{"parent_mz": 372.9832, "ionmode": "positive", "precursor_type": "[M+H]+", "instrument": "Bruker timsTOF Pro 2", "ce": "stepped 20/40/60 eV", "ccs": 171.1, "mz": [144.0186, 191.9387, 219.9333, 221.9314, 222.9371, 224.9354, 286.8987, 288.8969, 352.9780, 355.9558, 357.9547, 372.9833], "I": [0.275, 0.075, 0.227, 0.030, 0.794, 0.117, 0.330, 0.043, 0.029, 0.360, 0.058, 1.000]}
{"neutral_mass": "371.9755", "precursor_ion": "C11H13BrF3N2O2S+", "fragments": "355.9558 C11H10BrF3NO2S+; 286.8987 C7H3BrF3O2S+; 222.9371 C7H3BrF3+", "formula": "C11H12BrF3N2O2S", "rdbe": "5", "groups": "primary amine, sulfonamide, benzene ring, pyrrolidine, trifluoromethyl, aryl bromide", "smiles": "O=S(=O)(c1ccc(Br)cc1C(F)(F)F)N1CCC(N)C1", "name": "(3S)-1-[4-bromo-2-(trifluoromethyl)benzenesulfonyl]pyrrolidin-3-amine"}
